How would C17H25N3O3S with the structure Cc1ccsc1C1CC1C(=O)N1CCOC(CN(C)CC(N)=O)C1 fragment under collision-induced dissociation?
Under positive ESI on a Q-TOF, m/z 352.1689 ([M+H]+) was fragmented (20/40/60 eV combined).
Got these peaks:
WEAK: [135.027 [C8H7S+]; 264.106 [C14H18NO2S+]; 195.114 [C10H15N2O2+]; 122.019 [C7H6S+]; 91.054]
MEDIUM: [137.042 [C8H9S+]; 307.148 [C16H23N2O2S+]; 150.014; 131.049; 188.140 [C8H18N3O2+]; 97.011 [C5H5S+]; 132.057; 103.054; 127.087 [C6H11N2O+]]
STRONG: [352.170 [C17H26N3O3S+]; 165.037 [C9H9OS+]]
Ion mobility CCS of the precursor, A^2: 181.6
